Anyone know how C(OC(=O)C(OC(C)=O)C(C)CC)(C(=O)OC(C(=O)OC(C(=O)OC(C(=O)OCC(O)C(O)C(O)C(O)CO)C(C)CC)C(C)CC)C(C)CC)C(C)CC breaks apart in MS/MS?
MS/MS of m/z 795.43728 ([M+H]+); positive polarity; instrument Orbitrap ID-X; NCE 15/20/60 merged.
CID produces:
m/e          Abund
69.06967     1000
271.15443    852
385.22255    650
157.08601    626
129.09098    491
499.29022    123
343.21181    118
229.14399    103
87.08029     74
173.15394    72
129.05466    68
759.41278    48
111.04407    44
211.13324    39
189.07605    39
81.03346     32
